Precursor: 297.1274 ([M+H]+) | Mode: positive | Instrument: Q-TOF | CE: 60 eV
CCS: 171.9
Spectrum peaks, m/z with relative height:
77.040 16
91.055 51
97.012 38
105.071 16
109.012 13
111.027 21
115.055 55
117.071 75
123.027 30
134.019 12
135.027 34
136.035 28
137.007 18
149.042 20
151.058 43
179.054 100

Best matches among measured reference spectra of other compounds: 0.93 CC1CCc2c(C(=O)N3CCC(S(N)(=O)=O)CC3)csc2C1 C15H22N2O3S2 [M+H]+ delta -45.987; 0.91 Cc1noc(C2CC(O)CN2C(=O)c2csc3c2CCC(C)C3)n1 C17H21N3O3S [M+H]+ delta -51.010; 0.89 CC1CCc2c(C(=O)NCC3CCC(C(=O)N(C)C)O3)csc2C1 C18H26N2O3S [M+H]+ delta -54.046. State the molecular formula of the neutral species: C14H20N2O3S. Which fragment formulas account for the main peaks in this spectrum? 179.054 C10H11OS+, 151.058 C9H11S+, 149.042 C9H9S+, 136.035 C8H8S+, 135.027 C8H7S+, 123.027 C7H7S+, 111.027 C6H7S+, 97.012 C5H5S+. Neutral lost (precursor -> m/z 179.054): C4H10N2O2. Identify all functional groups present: amide; alcohol; thiophene. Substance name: 2-hydroxy-N-methyl-3-[(6-methyl-4,5,6,7-tetrahydro-1-benzothiophen-3-yl)formamido]propanamide. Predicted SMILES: CNC(=O)C(O)CNC(=O)c1csc2c1CCC(C)C2.
